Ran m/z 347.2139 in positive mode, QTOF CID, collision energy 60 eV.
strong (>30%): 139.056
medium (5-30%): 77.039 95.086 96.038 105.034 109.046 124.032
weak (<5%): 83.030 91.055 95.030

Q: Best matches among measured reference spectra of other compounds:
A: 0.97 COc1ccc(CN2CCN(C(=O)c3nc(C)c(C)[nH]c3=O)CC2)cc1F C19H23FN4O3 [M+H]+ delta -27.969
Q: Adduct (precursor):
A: [M+H]+
Q: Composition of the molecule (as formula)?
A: C20H27FN2O2
Q: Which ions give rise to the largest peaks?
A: 139.056 C8H8FO+, 124.032 C7H5FO+, 109.046 C7H6F+, 96.038 C6H5F+, 95.086 C7H11+, 77.039 C6H5+
Q: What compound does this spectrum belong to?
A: 1-{bicyclo[2.2.1]heptane-2-carbonyl}-4-[(3-fluoro-4-methoxyphenyl)methyl]piperazine
Q: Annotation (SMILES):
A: COc1ccc(CN2CCN(C(=O)C3CC4CCC3C4)CC2)cc1F
